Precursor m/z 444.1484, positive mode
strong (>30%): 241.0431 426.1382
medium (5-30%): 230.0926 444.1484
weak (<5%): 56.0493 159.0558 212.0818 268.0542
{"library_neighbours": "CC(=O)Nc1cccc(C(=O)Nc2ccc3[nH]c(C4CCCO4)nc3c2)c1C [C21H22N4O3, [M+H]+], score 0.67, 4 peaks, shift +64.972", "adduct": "[M+H]+", "neutral_mass": "443.1416", "formula": "C24H21N5O2S", "precursor_ion": "C24H22N5O2S+", "neutral_losses": "H2O (water) to 426.1382", "smiles": "Cc1nn(-c2ccccc2)c2sc(C(=O)Nc3c(C)n(C)n(-c4ccccc4)c3=O)cc12", "instrument": "Orbitrap ID-X", "collision_energy": "20% (normalized)"}
